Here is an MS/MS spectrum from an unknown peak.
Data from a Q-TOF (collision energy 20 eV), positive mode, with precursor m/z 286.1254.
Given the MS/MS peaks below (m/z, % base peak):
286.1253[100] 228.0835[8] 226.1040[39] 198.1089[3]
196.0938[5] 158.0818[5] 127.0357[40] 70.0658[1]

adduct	[M+H]+
neutral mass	285.1176
formula	C14H17F2NO3
rdbe	6
smiles	c1cc(F)c(F)c(CN2CC(C)OC(C(=O)OC)C2)c1
